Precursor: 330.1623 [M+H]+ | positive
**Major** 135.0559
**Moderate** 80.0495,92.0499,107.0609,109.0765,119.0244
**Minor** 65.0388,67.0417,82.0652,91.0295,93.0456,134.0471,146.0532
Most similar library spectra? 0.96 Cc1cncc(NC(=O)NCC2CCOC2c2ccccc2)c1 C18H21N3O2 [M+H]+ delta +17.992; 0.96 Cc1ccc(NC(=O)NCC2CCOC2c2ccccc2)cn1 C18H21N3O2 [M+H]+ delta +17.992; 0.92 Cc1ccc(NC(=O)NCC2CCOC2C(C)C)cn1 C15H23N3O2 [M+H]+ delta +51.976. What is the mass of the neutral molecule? 329.1540. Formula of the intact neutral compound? C18H20FN3O2. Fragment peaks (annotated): 119.0244 C6H3N2O+, 109.0765 C6H9N2+, 107.0609 C6H7N2+, 92.0499 C6H6N+, 80.0495 C5H6N+. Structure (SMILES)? Cc1ccc(NC(=O)NCC2CCOC2c2ccc(F)cc2)cn1. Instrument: Bruker timsTOF Pro 2. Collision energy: 60 eV. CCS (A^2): 177.1.
